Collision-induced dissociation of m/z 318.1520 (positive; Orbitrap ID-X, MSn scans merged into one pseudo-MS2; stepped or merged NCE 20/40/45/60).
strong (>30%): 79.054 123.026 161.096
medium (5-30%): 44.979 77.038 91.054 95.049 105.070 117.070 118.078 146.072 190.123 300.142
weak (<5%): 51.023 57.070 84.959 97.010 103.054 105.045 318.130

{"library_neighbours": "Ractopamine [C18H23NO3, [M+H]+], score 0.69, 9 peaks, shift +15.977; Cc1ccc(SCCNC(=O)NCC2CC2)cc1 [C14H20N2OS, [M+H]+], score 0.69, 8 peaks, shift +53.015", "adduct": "[M+H]+", "formula": "C18H23NO2S", "fragments": "300.142 C18H22NOS+, 161.096 C11H13O+, 146.072 C10H10O+, 123.026 C7H7S+, 118.078 C9H10+, 117.070 C9H9+, 79.054 C6H7+, 77.038 C6H5+", "diagnostic_ions": "77.038 = phenyl, 57.070 = butyl cation", "groups": "amide; alcohol; benzene ring; thiophene", "smiles": "CC(C)(C)c1ccc(C(=O)NCCC(O)c2cccs2)cc1"}
